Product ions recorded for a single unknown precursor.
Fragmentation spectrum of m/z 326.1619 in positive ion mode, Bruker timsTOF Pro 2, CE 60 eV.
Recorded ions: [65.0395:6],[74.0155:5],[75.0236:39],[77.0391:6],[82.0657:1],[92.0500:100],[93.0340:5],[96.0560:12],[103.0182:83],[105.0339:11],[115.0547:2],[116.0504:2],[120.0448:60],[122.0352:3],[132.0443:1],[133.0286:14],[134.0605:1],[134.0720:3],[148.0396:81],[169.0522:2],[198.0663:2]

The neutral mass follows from [M+H]+ as 326.1619 - 1.0073 = 325.1546 Da.
Candidate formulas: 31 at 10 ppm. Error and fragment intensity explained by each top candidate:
C14H20FN5O3 -1.2 ppm, 100%
C17H19N5O2 +2.3 ppm, 100%
C15H24N3O3P -2.8 ppm, 100%
C16H24ClN3O2 -3.3 ppm, 100%
C12H20ClN9 +4.9 ppm, 100%
C17H19N5O2 or C12H20ClN9? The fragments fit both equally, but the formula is C17H19N5O2 (+2.3 ppm, RDBE 11).
Product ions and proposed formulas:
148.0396 C8H6NO2+, loss of C9H14N4
120.0448 C7H6NO+, loss of C10H14N4O
103.0182 C7H3O+, loss of C10H17N5O
92.0500 C6H6N+, loss of C11H14N4O2
75.0236 C6H3+, loss of C11H17N5O2
Substructure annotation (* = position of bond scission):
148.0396 *C(=O)c1cccc(C(N)=O)c1
120.0448 *c1cccc(C(N)=O)c1
75.0236 *c1cccc(*)c1
Formula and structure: C17H19N5O2; NC(=O)c1cccc(C(=O)N2CCC(Nc3cccnn3)CC2)c1
